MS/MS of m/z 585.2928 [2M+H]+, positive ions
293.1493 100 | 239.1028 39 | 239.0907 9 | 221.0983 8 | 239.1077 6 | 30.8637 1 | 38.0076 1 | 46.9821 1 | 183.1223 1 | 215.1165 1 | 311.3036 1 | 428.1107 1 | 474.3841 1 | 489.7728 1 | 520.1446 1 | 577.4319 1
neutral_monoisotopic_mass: 292.1423. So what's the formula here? C15H20N2O4. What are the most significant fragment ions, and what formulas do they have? 293.1493 C15H21N2O4+; 239.1028 C11H15N2O4+. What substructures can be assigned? amide, pyridine, piperidine. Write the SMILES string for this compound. O=C(c1cc(O)cc(O)n1)N1CCCC(OCC2CC2)C1. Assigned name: 6-[3-(cyclopropylmethoxy)piperidine-1-carbonyl]pyridine-2,4-diol. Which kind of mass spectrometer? Bruker timsTOF Pro 2. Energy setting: 40 eV. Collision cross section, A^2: 239.6.
